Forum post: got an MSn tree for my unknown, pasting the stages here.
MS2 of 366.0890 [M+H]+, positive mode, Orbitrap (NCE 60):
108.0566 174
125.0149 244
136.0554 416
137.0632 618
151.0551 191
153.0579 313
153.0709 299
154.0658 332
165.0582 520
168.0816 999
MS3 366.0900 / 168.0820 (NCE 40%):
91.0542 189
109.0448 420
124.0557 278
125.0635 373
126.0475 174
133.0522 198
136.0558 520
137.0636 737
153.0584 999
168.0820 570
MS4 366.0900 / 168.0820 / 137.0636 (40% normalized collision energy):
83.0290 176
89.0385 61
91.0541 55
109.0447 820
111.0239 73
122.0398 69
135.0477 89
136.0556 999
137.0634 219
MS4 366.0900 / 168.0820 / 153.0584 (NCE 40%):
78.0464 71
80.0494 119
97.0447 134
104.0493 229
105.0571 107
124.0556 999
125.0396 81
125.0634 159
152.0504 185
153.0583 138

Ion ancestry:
C18H18ClFNO4+, minus C9H7ClO3 gives C9H11FNO+, minus CH3O gives C8H8FN+
C18H18ClFNO4+, minus C9H7ClO3 gives C9H11FNO+, minus CH3 gives C8H8FNO+
{"formula": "C18H17ClFNO4", "smiles": "COc1ccc(N2Cc3cc(Cl)cc(OC)c3OC(C)C2=O)cc1F"}
